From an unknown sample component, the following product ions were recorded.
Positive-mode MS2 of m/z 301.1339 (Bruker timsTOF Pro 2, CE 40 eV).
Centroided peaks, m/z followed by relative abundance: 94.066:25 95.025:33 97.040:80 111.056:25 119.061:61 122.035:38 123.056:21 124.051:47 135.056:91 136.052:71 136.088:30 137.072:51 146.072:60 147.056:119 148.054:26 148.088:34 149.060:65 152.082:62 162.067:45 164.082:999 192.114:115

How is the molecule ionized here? [M+H]+. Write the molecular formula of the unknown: C12H20N4O3S. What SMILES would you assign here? CCNS(=O)(=O)C1CCN(c2nccnc2OCC)C1.
